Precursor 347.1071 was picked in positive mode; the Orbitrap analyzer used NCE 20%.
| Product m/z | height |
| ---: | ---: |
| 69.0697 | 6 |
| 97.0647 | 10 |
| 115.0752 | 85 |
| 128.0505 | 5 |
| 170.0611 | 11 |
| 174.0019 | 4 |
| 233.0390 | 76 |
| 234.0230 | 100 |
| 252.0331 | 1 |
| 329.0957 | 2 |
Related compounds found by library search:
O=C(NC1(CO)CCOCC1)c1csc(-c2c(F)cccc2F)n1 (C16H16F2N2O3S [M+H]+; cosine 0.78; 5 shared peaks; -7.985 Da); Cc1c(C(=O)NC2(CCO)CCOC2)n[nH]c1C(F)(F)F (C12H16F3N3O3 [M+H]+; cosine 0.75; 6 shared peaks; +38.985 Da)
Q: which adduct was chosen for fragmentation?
[M+H]+
Possible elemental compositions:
C14H19FN2O5S (-0.1 ppm), C10H24ClN4O3PS (+0.9 ppm), C10H13ClF2N10 (+4.9 ppm); 46 CHNOPSFCl formulas within 5 ppm
Candidate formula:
C14H19FN2O5S
